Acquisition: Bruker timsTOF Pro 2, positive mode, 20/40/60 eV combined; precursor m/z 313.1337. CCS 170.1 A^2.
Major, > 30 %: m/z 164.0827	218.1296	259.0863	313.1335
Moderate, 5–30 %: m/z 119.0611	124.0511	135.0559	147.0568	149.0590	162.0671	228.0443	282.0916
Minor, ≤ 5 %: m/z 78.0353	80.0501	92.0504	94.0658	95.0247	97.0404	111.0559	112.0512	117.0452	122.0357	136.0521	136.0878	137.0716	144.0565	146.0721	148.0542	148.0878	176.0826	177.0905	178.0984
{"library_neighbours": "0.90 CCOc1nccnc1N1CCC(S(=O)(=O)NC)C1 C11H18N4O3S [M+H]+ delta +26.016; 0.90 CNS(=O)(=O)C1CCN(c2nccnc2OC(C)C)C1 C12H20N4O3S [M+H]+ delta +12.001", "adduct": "[M+H]+", "neutral_mass": "312.1256", "candidate_formulas": "C13H20N4O3S (+2.6 ppm), C10H18F6N2O2 (-2.6 ppm), C12H25ClN2O3S (-3.3 ppm), C10H18F2N4O5 (+6.1 ppm), C15H21ClN2O3 (+7.5 ppm); 40 CHNOPSFCl formulas within 10 ppm", "formula": "C13H20N4O3S", "smiles": "CNS(=O)(=O)C1CCN(c2nccnc2OC2CCC2)C1"}
